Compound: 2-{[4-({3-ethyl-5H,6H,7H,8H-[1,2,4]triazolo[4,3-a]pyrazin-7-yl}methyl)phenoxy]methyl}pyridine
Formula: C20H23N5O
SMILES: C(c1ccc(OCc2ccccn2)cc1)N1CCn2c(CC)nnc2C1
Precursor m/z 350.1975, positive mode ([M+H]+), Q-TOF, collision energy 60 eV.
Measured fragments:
198.0909 : 7, 183.0677 : 6, 170.0971 : 7, 154.0654 : 7, 151.0984 : 39, 137.0825 : 5, 125.0944 : 63, 124.0876 : 100, 117.0580 : 7, 97.0639 : 5,
92.0499 : 89, 65.0386 : 8
